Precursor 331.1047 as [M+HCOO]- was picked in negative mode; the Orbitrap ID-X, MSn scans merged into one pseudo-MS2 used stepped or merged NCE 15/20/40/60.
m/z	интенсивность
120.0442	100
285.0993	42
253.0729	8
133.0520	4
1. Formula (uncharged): C14H14N4O3
2. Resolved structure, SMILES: n1[nH]c(C)c(C#N)c1NCc1cc2c(cc1OC)OCO2
